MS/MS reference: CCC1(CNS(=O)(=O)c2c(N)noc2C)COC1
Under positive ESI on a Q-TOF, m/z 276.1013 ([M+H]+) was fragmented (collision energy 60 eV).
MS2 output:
30-100%: [66.0346 [C4H4N+]; 67.0423 [C4H5N+]; 77.0398; 96.0827 [C6H10N+]]
5-30%: [68.0121 [C3H2NO+]; 79.0424 [C5H5N+]; 79.0549 [C6H7+]; 80.0499 [C5H6N+]; 81.0581 [C5H7N+]; 81.0722; 82.0655 [C5H8N+]; 105.0444; 113.0367; 161.0020 [C4H5N2O3S+]]
Collision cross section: 155.6
